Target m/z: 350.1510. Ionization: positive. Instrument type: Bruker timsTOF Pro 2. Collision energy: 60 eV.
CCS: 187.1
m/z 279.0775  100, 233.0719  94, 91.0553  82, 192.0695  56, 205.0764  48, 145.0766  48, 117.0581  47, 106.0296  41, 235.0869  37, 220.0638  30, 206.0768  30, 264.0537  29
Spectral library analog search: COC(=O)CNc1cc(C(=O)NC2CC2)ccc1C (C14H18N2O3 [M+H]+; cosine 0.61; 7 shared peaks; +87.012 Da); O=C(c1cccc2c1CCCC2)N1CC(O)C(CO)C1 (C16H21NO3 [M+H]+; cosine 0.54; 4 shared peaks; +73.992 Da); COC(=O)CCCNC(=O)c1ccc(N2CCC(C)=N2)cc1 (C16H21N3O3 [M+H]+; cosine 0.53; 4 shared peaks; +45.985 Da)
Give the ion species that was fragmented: [M+H]+
Neutral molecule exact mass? 349.1426
Based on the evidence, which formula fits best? C20H19N3O3
Note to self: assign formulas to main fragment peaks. 279.0775 C16H11N2O3+; 235.0869 C15H11N2O+; 233.0719 C15H9N2O+; 205.0764 C14H9N2+; 91.0553 C7H7+
Connectivity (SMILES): Cc1cccc(-n2c(N3CCCC3)nc3cc(C(=O)O)ccc3c2=O)c1
